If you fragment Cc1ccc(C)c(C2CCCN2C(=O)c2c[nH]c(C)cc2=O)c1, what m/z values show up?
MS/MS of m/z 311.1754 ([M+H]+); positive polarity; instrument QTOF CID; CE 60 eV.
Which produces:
High: 80.049, 92.050, 129.070, 136.040, 144.094 | Mid: 91.054, 105.070, 119.086
